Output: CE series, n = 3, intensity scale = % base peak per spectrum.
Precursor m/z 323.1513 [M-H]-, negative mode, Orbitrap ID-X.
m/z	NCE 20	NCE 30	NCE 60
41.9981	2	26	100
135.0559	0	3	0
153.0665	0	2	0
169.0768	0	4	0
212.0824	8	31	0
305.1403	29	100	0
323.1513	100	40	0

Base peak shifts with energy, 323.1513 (C18H19N4O2-) first, then 41.9981 (CNO-) at the top of the ramp.
So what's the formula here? C18H20N4O2. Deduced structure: Cc1ccc(-c2ccc(C(=O)NC3CCC(C(N)=O)C3)cc2)nn1.
